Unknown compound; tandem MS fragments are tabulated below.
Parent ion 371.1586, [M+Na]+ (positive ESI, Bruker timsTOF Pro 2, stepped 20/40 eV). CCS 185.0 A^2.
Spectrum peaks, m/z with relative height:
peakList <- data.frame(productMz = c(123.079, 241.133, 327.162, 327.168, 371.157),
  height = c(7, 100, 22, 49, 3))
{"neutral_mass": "348.1685", "precursor_ion": "C18H24N2NaO5+", "fragments": "327.168 C17H24N2NaO3+, 241.133 C15H17N2O+", "formula": "C18H24N2O5", "rdbe": "8", "name": "2-methoxy-2-methyl-3-[4-(2-methylbenzamido)piperidin-1-yl]-3-oxopropanoic acid", "smiles": "COC(C)(C(=O)O)C(=O)N1CCC(NC(=O)c2ccccc2C)CC1"}
